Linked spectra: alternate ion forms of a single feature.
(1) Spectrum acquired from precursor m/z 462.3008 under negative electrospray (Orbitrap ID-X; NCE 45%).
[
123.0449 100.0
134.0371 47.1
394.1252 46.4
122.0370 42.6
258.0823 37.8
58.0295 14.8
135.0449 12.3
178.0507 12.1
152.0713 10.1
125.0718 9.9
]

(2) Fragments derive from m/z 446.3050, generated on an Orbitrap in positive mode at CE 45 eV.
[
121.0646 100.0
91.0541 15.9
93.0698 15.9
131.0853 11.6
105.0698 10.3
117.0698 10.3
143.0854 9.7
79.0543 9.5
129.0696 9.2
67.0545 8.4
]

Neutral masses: 463.3081 from 462.3008 as [M-H]-, 463.3083 from 446.3050 as [M+H-H2O]+.
1. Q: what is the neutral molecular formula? C30H41NO3
2. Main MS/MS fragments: from the [M+H-H2O]+ precursor, 131.0853 C10H11+, 121.0646 C8H9O+, 105.0698 C8H9+, 93.0698 C7H9+, 91.0541 C7H7+
3. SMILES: c1(CCNC(=O)CCC=CCC=CCC=CCC=CCC=CCC=CCC)ccc(O)c(O)c1
4. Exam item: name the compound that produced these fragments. dopamine-C22:6
